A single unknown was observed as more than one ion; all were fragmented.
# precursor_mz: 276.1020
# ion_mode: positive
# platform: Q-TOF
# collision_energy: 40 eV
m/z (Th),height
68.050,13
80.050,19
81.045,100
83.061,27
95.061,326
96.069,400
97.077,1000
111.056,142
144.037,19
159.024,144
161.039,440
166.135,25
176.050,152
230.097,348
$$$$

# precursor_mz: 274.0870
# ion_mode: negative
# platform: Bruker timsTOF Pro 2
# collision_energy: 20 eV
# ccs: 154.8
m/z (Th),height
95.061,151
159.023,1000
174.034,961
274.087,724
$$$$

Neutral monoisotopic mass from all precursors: 275.0947 from 276.1020 as [M+H]+; 275.0943 from 274.0870 as [M-H]-.
{"formula": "C10H17N3O4S", "fragments": "from the [M+H]+ precursor, 230.097 C9H16N3O2S+; 161.039 C5H9N2O2S+; 97.077 C5H9N2+; 96.069 C5H8N2+; 95.061 C5H7N2+", "smiles": "Cc1cnn(C)c1S(=O)(=O)NC(C(=O)O)C(C)C"}
